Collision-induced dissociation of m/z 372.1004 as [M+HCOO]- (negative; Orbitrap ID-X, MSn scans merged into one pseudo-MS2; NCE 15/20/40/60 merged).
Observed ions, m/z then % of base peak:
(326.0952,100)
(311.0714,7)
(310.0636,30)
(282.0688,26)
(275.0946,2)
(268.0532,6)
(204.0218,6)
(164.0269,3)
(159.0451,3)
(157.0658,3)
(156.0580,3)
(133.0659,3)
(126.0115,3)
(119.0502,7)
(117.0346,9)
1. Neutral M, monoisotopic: 327.1026
2. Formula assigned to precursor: C20H19ClNO4-
3. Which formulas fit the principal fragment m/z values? 326.0952 C19H17ClNO2-, 310.0636 C18H13ClNO2-, 282.0688 C17H13ClNO-, 119.0502 C8H7O-, 117.0346 C8H5O-
4. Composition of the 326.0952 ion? C19H17ClNO2-
5. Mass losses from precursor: CH2O2 (formic acid from the adduct) to 326.0952
6. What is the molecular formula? C19H18ClNO2
7. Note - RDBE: 11
8. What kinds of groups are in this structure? ketone; methoxy; aniline nitrogen; benzene ring; aryl chloride
9. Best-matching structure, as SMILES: COc1ccc(C2CC(=O)C=C(Nc3ccc(Cl)cc3)C2)cc1
